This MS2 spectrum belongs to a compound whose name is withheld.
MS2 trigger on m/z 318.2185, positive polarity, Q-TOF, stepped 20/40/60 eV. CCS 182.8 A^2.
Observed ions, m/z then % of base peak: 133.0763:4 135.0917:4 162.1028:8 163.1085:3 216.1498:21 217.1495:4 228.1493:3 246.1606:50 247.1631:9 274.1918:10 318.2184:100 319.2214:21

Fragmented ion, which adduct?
[M+H]+
If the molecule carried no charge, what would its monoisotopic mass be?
317.2103
The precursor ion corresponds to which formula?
C18H28N3O2+
Which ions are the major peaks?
274.1918 C16H24N3O+; 246.1606 C14H20N3O+; 216.1498 C13H18N3+; 162.1028 C9H12N3+; 135.0917 C8H11N2+
Which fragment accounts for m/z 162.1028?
C9H12N3+
Neutral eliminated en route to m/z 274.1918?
C2H4O
What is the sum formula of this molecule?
C18H27N3O2
How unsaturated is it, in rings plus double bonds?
7
Structural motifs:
alcohol, aniline nitrogen, piperidine, pyrimidine
Report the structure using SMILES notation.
CCOC1CC(O)C12CCN(c1cc(C)nc(C3CC3)n1)CC2
